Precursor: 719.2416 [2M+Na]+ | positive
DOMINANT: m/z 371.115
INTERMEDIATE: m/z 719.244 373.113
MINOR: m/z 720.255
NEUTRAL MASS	348.1256
FORMULA	C16H20N4O3S
INSTRUMENT	Bruker timsTOF Pro 2
COLLISION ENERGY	20 eV
CCS	283.3
